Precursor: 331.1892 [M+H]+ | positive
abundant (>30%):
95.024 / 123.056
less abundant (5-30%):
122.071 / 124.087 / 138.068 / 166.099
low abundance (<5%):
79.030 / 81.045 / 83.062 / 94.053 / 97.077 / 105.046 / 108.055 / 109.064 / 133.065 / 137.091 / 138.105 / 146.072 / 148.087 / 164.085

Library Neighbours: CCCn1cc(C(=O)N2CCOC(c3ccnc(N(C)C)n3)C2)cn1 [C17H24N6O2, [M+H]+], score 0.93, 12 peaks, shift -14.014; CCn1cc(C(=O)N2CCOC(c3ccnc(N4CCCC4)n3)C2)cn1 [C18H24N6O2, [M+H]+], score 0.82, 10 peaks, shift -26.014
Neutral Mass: 330.1804
Formula: C16H22N6O2
Precursor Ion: C16H23N6O2+
Smiles: CCn1cc(C(=O)N2CCOC(c3ccnc(N(C)C)n3)C2)cn1
Instrument: Bruker timsTOF Pro 2
Collision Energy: 60 eV
Ccs: 183.6
